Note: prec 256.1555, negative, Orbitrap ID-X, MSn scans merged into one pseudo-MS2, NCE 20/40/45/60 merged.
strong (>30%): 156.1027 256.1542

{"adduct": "[M-H]-", "candidate_formulas": "C13H23NO4 (+0.3 ppm), C14H19N5 (-4.9 ppm)", "formula": "C13H23NO4", "fragments": "156.1027 C8H14NO2-", "smiles": "CC(C)(C)OC(=O)N1CCCC(CCC(=O)O)C1"}
